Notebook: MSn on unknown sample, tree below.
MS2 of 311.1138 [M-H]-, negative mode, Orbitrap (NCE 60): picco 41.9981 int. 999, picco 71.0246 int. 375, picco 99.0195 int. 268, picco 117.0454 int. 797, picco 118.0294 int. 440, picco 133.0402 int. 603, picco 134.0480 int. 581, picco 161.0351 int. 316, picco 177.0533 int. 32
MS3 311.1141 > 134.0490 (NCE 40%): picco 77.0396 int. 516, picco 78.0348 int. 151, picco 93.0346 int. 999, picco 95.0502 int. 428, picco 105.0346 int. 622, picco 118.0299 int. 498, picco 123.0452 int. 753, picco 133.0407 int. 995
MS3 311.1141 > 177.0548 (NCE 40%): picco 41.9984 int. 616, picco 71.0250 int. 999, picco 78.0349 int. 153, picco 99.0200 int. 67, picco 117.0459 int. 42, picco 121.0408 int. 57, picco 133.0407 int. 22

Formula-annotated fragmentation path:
C16H15N4O3- -(C9H9N2O2)-> C7H6N2O-
Suggest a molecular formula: C16H16N4O3
Structure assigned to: N-{2-[2-(4-methoxybenzylidene)hydrazino]-2-oxoethyl}isonicotinamide
Candidate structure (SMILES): COc1ccc(C=NNC(=O)CNC(=O)c2ccncc2)cc1
